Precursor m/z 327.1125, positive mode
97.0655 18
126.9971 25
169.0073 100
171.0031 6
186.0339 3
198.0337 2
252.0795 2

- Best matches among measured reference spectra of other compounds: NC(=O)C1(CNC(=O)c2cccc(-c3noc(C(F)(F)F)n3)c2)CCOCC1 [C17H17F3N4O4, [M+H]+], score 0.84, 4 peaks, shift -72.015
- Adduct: [M+H]+
- Neutral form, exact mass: 326.1049
- Possible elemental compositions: C14H24Cl2O4 (+0.2 ppm), C13H18N4O4S (+1.1 ppm), C15H20Cl2N4 (-3.9 ppm), C14H19FN4S2 (+5.2 ppm), C11H15FN8OS (-6.5 ppm); 63 CHNOPSFCl formulas within 10 ppm
- Which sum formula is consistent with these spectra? C13H18N4O4S
- Putative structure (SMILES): C(N)(=O)C1(CNC(=O)c2csc(NC(C)=O)n2)CCOCC1
- Which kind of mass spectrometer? Bruker timsTOF Pro 2
- Which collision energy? 40 eV
- Collision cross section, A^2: 175.3
